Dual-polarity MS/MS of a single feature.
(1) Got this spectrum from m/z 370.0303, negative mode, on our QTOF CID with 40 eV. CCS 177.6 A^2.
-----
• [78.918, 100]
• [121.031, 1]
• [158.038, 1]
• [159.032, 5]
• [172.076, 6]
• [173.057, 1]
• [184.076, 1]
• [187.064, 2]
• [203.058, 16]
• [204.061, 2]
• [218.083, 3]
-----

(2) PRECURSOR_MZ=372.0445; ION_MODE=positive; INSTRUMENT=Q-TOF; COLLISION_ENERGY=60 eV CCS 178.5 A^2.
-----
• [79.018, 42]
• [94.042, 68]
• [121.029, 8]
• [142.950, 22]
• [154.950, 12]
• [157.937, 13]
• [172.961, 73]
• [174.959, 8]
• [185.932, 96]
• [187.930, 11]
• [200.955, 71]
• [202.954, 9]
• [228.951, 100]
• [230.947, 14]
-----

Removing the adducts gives 371.0376 from 370.0303 as [M-H]-; 371.0372 from 372.0445 as [M+H]+.
Molecular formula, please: C15H18BrNO5
Main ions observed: from the [M-H]- precursor, 218.083 C12H12NO3-; 203.058 C11H9NO3-; 172.076 C11H10NO-; 78.918 Br-
Tentative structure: CCOc1c(Br)cc(C(=O)N2CCCC2C(=O)O)cc1OC
So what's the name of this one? (2R)-1-(3-bromo-4-ethoxy-5-methoxybenzoyl)pyrrolidine-2-carboxylic acid
